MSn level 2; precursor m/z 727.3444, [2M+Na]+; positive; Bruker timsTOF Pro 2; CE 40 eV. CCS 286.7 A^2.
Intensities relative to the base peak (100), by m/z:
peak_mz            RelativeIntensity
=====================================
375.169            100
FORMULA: C21H24N2O3
FRAGMENTS: 375.169 C21H24N2NaO3+
